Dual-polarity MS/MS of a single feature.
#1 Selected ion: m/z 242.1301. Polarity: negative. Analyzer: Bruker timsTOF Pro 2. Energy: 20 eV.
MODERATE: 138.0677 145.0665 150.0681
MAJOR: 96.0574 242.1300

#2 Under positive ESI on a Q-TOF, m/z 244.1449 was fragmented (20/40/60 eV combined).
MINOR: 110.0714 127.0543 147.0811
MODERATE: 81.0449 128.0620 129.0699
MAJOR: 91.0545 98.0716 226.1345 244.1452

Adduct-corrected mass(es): 243.1374 from 242.1301 as [M-H]-; 243.1376 from 244.1449 as [M+H]+.
FORMULA	C14H17N3O
FRAGMENTS	from the [M-H]- precursor, 150.0681 C7H8N3O-, 145.0665 C10H9O-, 138.0677 C6H8N3O-, 96.0574 C4H6N3-
SMILES	c1c(C)n[nH]c1NC(=O)CCCc1ccccc1
